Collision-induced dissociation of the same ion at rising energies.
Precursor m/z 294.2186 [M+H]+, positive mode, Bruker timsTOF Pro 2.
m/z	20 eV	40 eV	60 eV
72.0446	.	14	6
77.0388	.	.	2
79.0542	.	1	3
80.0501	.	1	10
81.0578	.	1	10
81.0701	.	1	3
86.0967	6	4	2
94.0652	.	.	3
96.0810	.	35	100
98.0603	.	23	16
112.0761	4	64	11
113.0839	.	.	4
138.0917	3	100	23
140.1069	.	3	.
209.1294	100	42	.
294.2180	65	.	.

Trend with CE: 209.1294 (C11H17N2O2+) dominant early, 96.0810 (C6H10N+) dominant late.
- Give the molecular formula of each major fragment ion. 209.1294 C11H17N2O2+, 138.0917 C8H12NO+, 112.0761 C6H10NO+, 98.0603 C5H8NO+, 96.0810 C6H10N+, 81.0578 C5H7N+, 72.0446 C3H6NO+
- Elemental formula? C16H27N3O2
- Proposed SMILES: CCN(CCNC(=O)C(C)(C)c1c(C)noc1C)C1CC1
